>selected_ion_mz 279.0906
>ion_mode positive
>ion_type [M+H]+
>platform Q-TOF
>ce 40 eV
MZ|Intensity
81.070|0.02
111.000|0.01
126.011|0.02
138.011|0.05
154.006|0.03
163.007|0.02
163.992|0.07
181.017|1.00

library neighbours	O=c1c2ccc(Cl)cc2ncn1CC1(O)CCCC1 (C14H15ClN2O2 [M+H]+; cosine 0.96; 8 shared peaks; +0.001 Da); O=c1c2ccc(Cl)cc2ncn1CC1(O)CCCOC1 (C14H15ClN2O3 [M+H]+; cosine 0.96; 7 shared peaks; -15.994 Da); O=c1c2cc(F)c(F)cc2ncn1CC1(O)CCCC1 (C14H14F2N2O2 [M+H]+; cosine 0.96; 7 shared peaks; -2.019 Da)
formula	C14H15ClN2O2
fragments	181.017 C8H6ClN2O+
smiles	O=c1c2cc(Cl)ccc2ncn1CC1(O)CCCC1
name	6-chloro-3-[(1-hydroxycyclopentyl)methyl]-3,4-dihydroquinazolin-4-one
